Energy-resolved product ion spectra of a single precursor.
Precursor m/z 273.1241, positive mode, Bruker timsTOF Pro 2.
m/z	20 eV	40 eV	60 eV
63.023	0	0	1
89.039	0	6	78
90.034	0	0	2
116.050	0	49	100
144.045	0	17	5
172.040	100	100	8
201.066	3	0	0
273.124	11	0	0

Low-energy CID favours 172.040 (C10H6NO2+), whereas high-energy CID favours 116.050 (C8H6N+).
Question: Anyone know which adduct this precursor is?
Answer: [M+H]+
Question: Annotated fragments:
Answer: 172.040 C10H6NO2+, 144.045 C9H6NO+, 116.050 C8H6N+
Question: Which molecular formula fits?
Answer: C15H16N2O3
Question: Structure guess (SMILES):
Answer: COCC1CCN1C(=O)c1cccc2ccc(O)nc12
